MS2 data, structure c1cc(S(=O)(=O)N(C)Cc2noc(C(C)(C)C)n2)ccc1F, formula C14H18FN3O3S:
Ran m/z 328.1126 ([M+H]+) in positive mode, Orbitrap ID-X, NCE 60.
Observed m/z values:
Minor [0-5%]:
51.023 57.070 75.023 93.033 111.044
Moderate [5-30%]:
95.029 158.991
Major [30-100%]:
113.040 123.035
